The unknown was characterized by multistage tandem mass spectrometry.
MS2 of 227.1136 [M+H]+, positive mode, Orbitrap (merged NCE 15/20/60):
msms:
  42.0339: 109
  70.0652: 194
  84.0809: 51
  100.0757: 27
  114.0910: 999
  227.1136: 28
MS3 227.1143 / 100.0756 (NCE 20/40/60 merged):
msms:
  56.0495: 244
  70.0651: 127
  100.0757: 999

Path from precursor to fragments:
C9H15N4O3+, minus C4H5N3O2 gives C5H10NO+
Composition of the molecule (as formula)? C9H14N4O3
Give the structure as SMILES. O=[N+]([O-])c1cncn1CCN1CCOCC1
Identity: Nimorazole
